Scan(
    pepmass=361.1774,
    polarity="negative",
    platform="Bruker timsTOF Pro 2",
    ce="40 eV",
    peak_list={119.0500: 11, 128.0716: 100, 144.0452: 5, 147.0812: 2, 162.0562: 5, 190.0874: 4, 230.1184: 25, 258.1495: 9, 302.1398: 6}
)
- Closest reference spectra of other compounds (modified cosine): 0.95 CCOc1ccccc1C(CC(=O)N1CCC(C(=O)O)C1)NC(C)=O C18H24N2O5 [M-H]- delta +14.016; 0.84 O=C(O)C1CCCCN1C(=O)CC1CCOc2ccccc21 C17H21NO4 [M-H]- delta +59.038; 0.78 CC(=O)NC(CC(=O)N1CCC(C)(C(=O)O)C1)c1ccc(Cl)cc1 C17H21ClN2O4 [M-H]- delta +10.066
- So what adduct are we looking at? [M-H]-
- Predicted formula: C19H26N2O5
- Which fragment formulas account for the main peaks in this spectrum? 302.1398 C17H20NO4-; 258.1495 C16H20NO2-; 230.1184 C14H16NO2-; 128.0716 C6H10NO2-; 119.0500 C8H7O-
- Compound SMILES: CCOc1ccccc1C(CC(=O)N1CCC(C)(C(=O)O)C1)NC(C)=O
